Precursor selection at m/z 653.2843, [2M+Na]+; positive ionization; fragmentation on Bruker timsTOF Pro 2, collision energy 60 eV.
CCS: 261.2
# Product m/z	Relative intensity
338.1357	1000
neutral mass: 315.1471
formula: C18H21NO4
rdbe: 9
